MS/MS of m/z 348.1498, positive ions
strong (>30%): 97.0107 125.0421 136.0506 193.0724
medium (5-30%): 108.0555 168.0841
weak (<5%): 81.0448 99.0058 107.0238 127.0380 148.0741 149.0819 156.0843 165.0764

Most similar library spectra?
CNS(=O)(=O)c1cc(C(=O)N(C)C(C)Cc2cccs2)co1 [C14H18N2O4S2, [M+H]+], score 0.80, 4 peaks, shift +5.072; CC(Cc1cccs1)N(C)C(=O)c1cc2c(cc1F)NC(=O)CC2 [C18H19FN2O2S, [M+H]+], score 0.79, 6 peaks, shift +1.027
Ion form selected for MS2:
[M+H]+
Anyone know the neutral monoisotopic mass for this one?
347.1416
Formula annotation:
C16H21N5O2S
Predicted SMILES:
CC(Cc1ccsc1)N(C)Cc1nc2c(=O)n(C)c(=O)n(C)c2[nH]1
Instrument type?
Bruker timsTOF Pro 2
CE:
40 eV
CCS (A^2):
182.2
